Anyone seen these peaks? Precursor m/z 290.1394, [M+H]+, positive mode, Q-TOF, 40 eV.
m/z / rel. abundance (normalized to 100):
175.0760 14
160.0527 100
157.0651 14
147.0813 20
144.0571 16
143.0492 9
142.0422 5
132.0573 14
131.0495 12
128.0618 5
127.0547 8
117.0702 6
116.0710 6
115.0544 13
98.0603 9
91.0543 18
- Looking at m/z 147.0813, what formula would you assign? C10H11O+
- Anyone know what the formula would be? C16H19NO4
- Identify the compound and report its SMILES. COc1cccc(C2CC2C(=O)N2CCC(C(=O)O)C2)c1
- Known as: 1-[2-(3-methoxyphenyl)cyclopropanecarbonyl]pyrrolidine-3-carboxylic acid
